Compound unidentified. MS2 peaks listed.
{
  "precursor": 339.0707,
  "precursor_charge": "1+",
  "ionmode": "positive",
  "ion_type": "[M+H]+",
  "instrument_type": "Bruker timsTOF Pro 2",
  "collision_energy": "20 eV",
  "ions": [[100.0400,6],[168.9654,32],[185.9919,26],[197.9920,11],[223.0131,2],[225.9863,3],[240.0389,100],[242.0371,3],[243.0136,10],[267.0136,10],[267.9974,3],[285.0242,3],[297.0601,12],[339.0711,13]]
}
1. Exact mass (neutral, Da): 338.0630
2. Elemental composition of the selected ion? C15H20BrN2O2+
3. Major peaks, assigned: 297.0601 C13H18BrN2O+; 240.0389 C11H15BrN+; 197.9920 C8H9BrN+; 185.9919 C7H9BrN+; 168.9654 C7H6Br+
4. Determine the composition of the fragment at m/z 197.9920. C8H9BrN+
5. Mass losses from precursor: C2H2O (ketene) to 297.0601
6. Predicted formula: C15H19BrN2O2
7. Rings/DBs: 7
8. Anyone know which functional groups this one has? amide, benzene ring, aryl bromide
9. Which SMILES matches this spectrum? CC(=O)NCC(=O)N(Cc1cccc(Br)c1)CC1CC1
